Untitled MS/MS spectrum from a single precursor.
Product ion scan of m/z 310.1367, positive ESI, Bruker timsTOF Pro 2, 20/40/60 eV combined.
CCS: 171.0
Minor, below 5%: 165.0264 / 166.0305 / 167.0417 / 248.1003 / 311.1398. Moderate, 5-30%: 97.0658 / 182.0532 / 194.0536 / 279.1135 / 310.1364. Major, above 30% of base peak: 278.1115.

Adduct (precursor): [M+H]+. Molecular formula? C15H17F2N3O2. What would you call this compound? 6,7-difluoro-N-[(4-methoxyoxan-4-yl)methyl]quinazolin-4-amine. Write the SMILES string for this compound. COC1(CNc2ncnc3cc(F)c(F)cc23)CCOCC1.
